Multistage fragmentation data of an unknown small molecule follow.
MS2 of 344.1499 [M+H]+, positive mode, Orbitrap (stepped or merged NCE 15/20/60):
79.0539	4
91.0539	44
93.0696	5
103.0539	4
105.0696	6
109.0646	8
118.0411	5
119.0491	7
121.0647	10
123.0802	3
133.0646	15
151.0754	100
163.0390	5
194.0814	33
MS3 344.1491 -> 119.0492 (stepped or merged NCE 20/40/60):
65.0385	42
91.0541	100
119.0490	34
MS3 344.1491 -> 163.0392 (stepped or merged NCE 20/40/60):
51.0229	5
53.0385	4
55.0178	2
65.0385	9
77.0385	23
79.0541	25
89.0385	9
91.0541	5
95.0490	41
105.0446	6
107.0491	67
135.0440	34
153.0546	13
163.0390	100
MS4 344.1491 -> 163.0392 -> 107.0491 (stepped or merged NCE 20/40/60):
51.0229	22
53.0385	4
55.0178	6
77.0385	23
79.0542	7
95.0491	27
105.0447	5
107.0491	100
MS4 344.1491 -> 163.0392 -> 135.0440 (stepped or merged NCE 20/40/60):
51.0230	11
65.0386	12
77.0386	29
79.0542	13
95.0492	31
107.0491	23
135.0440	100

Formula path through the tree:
C19H22NO5+ -(C11H15NO4)-> C8H7O+
C19H22NO5+ -(C10H15NO2)-> C9H7O3+ -(C2O2)-> C7H7O+
C19H22NO5+ -(C10H15NO2)-> C9H7O3+ -(CO)-> C8H7O2+
Q: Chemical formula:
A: C19H21NO5
Q: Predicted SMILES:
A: c1(C(CO)N(C)C(=O)c2cc(C(=O)O)ccc2C)ccc(OC)cc1
